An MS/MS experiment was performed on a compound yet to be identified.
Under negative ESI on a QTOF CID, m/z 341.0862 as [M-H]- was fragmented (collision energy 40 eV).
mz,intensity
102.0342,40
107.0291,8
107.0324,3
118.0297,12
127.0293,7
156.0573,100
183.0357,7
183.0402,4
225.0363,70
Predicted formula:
C17H12F2N4O2
Assigned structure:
N#Cc1cccc(CNc2nnc(-c3cccc(OC(F)F)c3)o2)c1
